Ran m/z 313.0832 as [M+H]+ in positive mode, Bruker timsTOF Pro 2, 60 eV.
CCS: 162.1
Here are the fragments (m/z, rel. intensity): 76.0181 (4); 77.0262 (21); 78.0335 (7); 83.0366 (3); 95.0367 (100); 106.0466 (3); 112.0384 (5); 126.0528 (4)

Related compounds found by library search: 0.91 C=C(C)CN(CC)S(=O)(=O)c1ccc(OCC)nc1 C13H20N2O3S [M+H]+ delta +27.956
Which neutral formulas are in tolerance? C12H19F2O3PS (-0.4 ppm), C11H15F3N2O3S (+1.2 ppm), C9H12F4N6S (-6.7 ppm); 71 CHNOPSFCl formulas within 10 ppm
State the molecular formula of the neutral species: C11H15F3N2O3S
If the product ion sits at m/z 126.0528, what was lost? C7H9NO3S
What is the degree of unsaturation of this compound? 4
Present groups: sulfonamide; pyridine; trifluoromethyl
Elucidated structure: CCOc1ccc(S(=O)(=O)N(CC)CC(F)(F)F)cn1
